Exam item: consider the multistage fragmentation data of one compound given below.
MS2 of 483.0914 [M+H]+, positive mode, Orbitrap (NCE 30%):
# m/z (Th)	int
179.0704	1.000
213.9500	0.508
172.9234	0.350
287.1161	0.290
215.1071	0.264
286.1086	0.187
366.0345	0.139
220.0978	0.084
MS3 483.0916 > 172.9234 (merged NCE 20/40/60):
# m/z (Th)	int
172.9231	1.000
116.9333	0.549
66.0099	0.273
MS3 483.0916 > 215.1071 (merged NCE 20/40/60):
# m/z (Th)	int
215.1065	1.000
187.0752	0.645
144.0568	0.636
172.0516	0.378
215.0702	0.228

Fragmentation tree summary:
C24H24BrN2O4+ -(C19H22N2O2)-> C5H2BrO2+
- Give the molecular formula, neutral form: C24H23BrN2O4
- Structural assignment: c1cccc2[nH]cc(C(CNC(=O)c3ccc(Br)o3)c3ccc(OCC)c(OC)c3)c12
